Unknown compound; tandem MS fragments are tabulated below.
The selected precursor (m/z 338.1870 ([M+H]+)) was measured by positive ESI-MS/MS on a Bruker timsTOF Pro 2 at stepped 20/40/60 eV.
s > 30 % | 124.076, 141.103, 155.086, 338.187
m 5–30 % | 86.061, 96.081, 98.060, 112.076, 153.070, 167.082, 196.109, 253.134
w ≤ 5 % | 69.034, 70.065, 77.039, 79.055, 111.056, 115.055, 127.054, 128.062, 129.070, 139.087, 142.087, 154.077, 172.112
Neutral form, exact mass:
337.1790
Which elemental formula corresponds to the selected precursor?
C20H24N3O2+
Peak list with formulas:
167.082 C8H11N2O2+, 155.086 C12H11+, 141.103 C7H13N2O+, 124.076 C7H10NO+, 86.061 C4H8NO+
Can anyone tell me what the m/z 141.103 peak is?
C7H13N2O+
Product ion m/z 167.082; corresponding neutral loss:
C12H13N
Suggest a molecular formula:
C20H23N3O2
Unsaturation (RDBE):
11
Notes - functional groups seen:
lactam, urea, benzene ring
What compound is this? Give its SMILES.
O=C(NCCc1cccc2ccccc12)N1CC(N2CCCC2=O)C1
